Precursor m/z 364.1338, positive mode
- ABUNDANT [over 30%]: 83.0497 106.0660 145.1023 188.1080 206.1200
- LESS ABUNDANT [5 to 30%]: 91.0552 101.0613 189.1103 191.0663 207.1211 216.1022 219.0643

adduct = [M+H]+
neutral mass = 363.1282
formula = C19H19F2NO4
fragments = 219.0643 C12H11O4+, 101.0613 C5H9O2+, 83.0497 C5H7O+
rdbe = 10
groups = carboxylic acid, amide, benzene ring, aryl fluoride
smiles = CC(CNC(=O)C(Oc1ccc(F)c(F)c1)c1ccccc1)CC(=O)O
name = 4-[2-(3,4-difluorophenoxy)-2-phenylacetamido]-3-methylbutanoic acid
instrument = Bruker timsTOF Pro 2
collision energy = 40 eV
ccs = 184.8
